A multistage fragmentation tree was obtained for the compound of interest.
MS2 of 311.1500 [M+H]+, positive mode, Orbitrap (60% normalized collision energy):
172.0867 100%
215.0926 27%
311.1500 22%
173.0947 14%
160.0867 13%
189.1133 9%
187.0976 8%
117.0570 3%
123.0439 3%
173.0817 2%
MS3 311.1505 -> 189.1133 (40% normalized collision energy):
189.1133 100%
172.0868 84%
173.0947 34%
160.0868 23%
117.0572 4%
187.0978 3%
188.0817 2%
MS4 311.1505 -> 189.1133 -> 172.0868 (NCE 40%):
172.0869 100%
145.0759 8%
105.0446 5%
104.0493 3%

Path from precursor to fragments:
C17H19N4O2+ -(C7H6O2)-> C10H13N4+ -(H3N)-> C10H10N3+
{"formula": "C17H18N4O2", "smiles": "Cc1cc(C(=O)NCc2cc(-c3ccncc3)nn2C)c(C)o1"}
